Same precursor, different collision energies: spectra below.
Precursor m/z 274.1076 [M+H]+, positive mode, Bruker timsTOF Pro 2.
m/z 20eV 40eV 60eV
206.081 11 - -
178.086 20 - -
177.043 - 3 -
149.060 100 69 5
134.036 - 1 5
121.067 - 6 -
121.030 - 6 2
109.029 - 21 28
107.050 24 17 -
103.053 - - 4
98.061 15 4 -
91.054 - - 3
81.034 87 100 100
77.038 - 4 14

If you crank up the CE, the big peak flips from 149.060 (C9H9O2+) to 81.034 (C5H5O+).
1. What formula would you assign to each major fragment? 206.081 C11H12NO3+, 178.086 C10H12NO2+, 149.060 C9H9O2+, 109.029 C6H5O2+, 107.050 C7H7O+, 98.061 C5H8NO+, 81.034 C5H5O+, 77.038 C6H5+
2. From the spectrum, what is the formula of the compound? C15H15NO4
3. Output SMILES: CC1Oc2ccccc2OC1C(=O)NCc1ccco1
4. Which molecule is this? N-[(furan-2-yl)methyl]-3-methyl-2,3-dihydro-1,4-benzodioxine-2-carboxamide
